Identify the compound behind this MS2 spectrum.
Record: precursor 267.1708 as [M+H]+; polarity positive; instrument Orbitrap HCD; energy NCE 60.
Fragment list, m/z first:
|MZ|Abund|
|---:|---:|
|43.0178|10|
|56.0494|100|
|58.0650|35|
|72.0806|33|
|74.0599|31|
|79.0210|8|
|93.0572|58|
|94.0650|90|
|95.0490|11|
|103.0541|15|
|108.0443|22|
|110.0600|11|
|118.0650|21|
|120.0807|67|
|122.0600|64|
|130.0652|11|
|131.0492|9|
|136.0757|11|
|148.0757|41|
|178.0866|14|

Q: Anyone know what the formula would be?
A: C14H22N2O3
Q: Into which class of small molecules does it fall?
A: Benzene and substituted derivatives / Anilides
Q: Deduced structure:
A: CC(=O)Nc1ccc(OCC(O)CNC(C)C)cc1
Q: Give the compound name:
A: practolol
